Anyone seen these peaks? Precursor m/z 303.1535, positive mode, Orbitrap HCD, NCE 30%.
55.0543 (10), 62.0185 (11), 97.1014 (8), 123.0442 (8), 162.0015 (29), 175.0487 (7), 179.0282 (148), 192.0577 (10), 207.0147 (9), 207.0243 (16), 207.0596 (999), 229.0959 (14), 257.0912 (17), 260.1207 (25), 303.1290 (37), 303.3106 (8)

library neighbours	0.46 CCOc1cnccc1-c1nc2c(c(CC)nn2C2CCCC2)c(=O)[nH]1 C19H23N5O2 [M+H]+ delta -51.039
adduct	[M+H]+
candidate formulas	C12H17F3N6 (-1.5 ppm), C17H22N2OS (+3.1 ppm), C11H24F2N2O3S (-4.5 ppm); 17 CHNOPSFCl formulas within 5 ppm
formula	C17H22N2OS
